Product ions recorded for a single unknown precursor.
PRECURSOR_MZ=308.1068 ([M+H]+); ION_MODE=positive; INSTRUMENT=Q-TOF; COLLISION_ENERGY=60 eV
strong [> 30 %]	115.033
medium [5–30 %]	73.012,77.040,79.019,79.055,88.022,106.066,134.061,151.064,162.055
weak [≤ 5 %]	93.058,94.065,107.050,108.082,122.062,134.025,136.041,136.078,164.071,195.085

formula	C14H17N3O3S
smiles	c1(C(=O)OC)c(CC)[nH]c(C(=O)Nc2ncc(C)s2)c1C
name	methyl 2-ethyl-4-methyl-5-[(5-methyl-1,3-thiazol-2-yl)carbamoyl]-1H-pyrrole-3-carboxylate
